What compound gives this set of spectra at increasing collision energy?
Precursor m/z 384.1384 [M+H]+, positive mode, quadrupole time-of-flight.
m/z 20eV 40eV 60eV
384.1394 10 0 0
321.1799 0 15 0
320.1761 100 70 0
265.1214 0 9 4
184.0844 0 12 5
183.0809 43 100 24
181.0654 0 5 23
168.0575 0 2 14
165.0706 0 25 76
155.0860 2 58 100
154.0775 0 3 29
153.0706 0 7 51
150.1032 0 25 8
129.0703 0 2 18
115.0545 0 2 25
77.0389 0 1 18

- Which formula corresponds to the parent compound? C20H21N3O3S
- Report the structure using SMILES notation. O=S(=O)(Cc1ccccc1Oc1ccccc1)c1nnc2n1CCCCC2
